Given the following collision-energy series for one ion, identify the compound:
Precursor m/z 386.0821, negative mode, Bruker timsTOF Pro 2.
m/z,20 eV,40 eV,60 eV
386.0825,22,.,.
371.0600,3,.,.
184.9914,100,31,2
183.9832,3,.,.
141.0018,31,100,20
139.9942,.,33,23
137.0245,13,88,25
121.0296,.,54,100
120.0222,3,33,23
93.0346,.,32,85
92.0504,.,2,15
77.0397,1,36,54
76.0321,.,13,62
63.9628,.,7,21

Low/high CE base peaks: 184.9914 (C7H5O4S-) / 121.0296 (C7H5O2-).
{"adduct": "[M-H]-", "formula": "C18H17N3O5S", "smiles": "Cc1c(NS(=O)(=O)c2ccc(C(=O)O)cc2)c(=O)n(-c2ccccc2)n1C"}
